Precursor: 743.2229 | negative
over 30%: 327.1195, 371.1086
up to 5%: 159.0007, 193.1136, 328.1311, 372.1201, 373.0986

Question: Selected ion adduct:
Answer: [2M-H]-
Question: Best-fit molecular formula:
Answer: C16H21FN2O5S
Question: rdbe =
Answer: 7
Question: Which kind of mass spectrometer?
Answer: Bruker timsTOF Pro 2
Question: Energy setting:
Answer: 40 eV
Question: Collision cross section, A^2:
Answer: 265.1
